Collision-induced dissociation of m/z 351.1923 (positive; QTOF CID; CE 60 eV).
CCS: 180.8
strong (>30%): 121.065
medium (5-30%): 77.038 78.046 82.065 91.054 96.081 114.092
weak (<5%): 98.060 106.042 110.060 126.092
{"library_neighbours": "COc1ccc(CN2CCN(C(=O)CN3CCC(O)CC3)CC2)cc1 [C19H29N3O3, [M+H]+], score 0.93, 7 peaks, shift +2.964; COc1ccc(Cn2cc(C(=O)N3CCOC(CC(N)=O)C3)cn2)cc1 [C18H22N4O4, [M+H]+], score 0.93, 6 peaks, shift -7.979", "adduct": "[M+H]+", "formula": "C18H26N2O5", "smiles": "COCC1(C(=O)O)CCCN1CC(=O)N(C)Cc1ccc(OC)cc1"}
